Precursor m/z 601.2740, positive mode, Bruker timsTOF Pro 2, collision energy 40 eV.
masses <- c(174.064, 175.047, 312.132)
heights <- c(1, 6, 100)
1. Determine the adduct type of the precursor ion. [2M+Na]+
2. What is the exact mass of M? 289.1426
3. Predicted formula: C15H19N3O3
4. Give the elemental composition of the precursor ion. C30H38N6NaO6+
5. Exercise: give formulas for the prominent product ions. 312.132 C15H19N3NaO3+
6. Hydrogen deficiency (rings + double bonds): 8
7. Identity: rac-(1R,2S,3R,4S)-3-{4H,5H,6H-pyrrolo[1,2-b]pyrazole-2-amido}bicyclo[2.2.1]heptane-2-carboxylic acid
8. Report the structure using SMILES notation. C12CCC(C1)C(C(=O)O)C2NC(=O)c1cc2n(n1)CCC2
